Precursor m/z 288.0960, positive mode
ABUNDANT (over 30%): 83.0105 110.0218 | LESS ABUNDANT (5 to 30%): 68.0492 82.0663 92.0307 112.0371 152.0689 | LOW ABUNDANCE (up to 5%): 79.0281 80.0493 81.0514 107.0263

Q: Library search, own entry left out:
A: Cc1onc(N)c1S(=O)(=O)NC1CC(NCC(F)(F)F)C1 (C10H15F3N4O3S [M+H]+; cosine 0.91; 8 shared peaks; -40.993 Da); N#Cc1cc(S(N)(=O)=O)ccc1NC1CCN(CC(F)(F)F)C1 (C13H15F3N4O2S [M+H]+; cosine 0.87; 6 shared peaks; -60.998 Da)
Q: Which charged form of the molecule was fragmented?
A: [M+H]+
Q: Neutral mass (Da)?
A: 287.0882
Q: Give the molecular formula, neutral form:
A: C12H12F3N3O2
Q: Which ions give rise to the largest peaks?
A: 152.0689 C6H9F3N+; 112.0371 C3H5F3N+; 110.0218 C3H3F3N+; 92.0307 C3H4F2N+; 83.0105 C2H2F3+; 82.0663 C5H8N+; 80.0493 C5H6N+; 68.0492 C4H6N+
Q: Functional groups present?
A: tertiary amine, furan, trifluoromethyl
Q: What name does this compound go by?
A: N-{[3-(furan-2-yl)-1,2,4-oxadiazol-5-yl]methyl}-N-(2,2,2-trifluoroethyl)cyclopropanamine
Q: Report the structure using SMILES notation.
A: C(N(Cc1nc(-c2ccco2)no1)C1CC1)C(F)(F)F
Q: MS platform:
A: Bruker timsTOF Pro 2
Q: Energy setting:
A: 60 eV
Q: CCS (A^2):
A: 161.1
